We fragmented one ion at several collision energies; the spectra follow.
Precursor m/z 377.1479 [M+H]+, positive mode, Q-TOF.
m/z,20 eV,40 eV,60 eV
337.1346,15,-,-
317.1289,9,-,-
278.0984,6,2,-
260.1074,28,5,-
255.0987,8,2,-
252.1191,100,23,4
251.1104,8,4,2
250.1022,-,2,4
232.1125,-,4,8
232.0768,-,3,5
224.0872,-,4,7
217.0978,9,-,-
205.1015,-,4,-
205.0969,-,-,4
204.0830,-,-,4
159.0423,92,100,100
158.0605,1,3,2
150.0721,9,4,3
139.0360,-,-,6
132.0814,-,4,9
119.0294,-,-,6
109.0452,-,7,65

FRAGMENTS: 337.1346 C20H18FN2O2+; 159.0423 C8H6F3+; 109.0452 C7H6F+
FORMULA: C20H19F3N2O2
SMILES: c1(CN(C)C(=O)C(=O)Nc2ccc3c(c2)CCC3)ccccc1C(F)(F)F
